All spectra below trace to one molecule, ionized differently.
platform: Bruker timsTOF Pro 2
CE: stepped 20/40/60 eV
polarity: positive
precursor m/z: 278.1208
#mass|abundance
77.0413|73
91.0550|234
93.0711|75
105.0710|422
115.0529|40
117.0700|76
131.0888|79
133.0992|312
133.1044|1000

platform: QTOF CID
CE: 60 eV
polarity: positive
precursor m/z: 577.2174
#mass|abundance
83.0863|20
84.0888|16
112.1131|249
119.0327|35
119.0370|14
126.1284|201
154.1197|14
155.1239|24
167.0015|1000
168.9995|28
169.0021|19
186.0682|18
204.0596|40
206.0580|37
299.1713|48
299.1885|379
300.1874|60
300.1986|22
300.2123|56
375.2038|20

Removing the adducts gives 277.1135 from 278.1208 as [M+H]+, 277.1141 from 577.2174 as [2M+Na]+.
1. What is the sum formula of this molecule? C15H19NO2S
2. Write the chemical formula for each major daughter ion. from the [2M+Na]+ precursor, 167.0015 C5H6NNaO2S+
3. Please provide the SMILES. Cc1cc(CS(=O)Cc2ccc(C(C)C)cc2)no1
